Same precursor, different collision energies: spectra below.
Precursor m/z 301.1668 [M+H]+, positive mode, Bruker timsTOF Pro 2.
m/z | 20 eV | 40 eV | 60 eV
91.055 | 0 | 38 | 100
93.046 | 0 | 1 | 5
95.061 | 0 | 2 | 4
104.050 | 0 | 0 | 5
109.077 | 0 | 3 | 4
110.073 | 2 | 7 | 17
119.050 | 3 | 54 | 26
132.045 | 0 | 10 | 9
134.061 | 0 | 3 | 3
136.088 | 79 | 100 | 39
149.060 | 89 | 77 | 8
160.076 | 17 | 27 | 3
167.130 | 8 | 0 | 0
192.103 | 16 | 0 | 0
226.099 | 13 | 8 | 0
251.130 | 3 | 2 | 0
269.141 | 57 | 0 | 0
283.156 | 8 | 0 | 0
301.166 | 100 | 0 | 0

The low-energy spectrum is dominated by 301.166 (C16H21N4O2+), the high-energy spectrum by 91.055 (C7H7+).
FORMULA: C16H20N4O2
SMILES: COCc1ccccc1C(=O)NCCNc1ccc(C)nn1
NAME: 2-(methoxymethyl)-N-{2-[(6-methylpyridazin-3-yl)amino]ethyl}benzamide
